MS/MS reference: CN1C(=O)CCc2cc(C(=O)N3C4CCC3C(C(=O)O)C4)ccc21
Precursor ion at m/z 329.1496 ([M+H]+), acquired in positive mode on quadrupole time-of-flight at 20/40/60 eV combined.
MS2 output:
329.1498[12.7];188.0711[100.0];160.0767[7.1];142.0651[2.4];132.0814[6.9];118.0654[3.2];117.0576[6.3]
